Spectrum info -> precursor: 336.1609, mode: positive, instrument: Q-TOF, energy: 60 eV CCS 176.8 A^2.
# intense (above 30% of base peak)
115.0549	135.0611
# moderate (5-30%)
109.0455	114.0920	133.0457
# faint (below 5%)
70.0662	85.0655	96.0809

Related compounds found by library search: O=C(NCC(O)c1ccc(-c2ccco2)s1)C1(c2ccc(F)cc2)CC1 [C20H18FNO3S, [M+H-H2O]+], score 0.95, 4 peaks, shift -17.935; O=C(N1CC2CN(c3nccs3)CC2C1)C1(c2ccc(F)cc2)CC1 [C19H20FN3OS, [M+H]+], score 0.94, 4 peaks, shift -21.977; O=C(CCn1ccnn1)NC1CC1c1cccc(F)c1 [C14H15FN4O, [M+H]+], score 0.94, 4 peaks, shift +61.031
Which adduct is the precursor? [M+H]+
Neutral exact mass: 335.1533
Formula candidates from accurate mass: C18H22FNO4 (+1.0 ppm), C15H23F2NO5 (-2.4 ppm), C12H23FN5O3P (+4.1 ppm), C8H24Cl2FN9 (+6.1 ppm); 41 CHNOPSFCl formulas within 10 ppm
From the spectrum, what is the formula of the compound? C18H22FNO4
Proposed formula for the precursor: C18H23FNO4+
Signature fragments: 109.0455 = fluorobenzyl
What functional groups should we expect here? carboxylic acid; amide; benzene ring; aryl fluoride
Record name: 3-[1-(5-fluoro-2,3-dihydro-1H-inden-1-yl)-N-[(oxolan-2-yl)methyl]formamido]propanoic acid
Compound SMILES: O=C(O)CCN(CC1CCCO1)C(=O)C1CCc2cc(F)ccc21
